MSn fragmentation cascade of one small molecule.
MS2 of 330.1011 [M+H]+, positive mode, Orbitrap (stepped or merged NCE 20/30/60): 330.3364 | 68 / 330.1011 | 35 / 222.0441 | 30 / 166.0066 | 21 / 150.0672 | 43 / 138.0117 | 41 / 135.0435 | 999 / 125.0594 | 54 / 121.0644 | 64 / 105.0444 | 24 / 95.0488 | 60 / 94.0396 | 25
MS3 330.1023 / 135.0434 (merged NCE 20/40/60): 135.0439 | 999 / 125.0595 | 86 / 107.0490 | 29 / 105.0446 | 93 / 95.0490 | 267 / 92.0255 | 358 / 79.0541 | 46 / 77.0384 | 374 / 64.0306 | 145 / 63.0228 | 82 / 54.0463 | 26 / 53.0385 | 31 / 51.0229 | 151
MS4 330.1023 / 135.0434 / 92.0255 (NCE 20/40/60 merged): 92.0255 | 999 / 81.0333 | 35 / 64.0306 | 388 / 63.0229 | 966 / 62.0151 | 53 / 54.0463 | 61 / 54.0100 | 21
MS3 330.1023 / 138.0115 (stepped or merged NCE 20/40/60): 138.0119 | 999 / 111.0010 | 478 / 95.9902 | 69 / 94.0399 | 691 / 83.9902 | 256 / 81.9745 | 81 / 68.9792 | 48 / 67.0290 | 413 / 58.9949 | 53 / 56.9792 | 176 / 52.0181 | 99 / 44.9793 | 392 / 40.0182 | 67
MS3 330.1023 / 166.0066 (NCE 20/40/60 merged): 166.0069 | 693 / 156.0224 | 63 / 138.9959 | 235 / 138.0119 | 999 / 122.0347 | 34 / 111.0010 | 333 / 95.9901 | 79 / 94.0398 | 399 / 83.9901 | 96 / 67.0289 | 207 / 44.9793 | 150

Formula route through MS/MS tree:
C15H16N5O2S+, minus C7H9N5S gives C8H7O2+, minus C2H3O gives C6H4O+
1. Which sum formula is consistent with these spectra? C15H15N5O2S
2. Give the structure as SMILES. CCn1nnc2c(SCC(=O)c3ccc(OC)cc3)ncnc21
